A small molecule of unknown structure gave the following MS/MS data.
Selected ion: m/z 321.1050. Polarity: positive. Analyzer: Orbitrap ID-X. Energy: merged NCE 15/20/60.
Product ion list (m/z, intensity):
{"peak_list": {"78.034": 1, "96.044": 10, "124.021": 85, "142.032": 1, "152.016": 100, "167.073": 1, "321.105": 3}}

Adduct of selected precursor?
[M+H]+
What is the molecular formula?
C19H16N2OS
Best-matching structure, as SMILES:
O=C(CSc1ccccn1)N(c1ccccc1)c1ccccc1
